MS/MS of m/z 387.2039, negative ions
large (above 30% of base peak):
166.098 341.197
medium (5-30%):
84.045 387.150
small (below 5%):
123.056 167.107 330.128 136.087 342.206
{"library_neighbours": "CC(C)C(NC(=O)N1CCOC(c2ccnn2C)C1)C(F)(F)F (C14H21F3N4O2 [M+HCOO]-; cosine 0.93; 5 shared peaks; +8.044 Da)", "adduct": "[M+HCOO]-", "formula": "C19H26N4O2", "smiles": "n1(C)nccc1C1CN(C(=O)NCc2c(C)cc(C)cc2C)CCO1", "name": "2-(1-methyl-1H-pyrazol-5-yl)-N-[(2,4,6-trimethylphenyl)methyl]morpholine-4-carboxamide", "instrument": "Bruker timsTOF Pro 2", "collision_energy": "20 eV", "ccs": "198.7"}
